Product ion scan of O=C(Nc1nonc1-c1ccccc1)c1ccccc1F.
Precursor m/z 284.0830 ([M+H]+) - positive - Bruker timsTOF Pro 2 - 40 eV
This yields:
strong (>30%): 123.025 [C7H4FO+]
medium (5-30%): 77.039 [C6H5+] 95.030 [C6H4F+]
weak (<5%): 75.024 105.034 122.041 [C7H5FN+]
Ion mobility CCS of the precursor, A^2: 157.1
